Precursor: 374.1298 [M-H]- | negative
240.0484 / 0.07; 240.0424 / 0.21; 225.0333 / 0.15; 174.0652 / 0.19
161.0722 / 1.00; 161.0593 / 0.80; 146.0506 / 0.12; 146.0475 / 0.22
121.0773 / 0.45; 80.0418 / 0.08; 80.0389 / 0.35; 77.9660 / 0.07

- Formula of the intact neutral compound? C17H21N5O3S
- Give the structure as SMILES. Cn1c(=O)n(C)c2cc(S(=O)(=O)NCC3CCc4nccn4C3)ccc21
- MS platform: Bruker timsTOF Pro 2
- CE: 60 eV
- CCS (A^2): 195.6
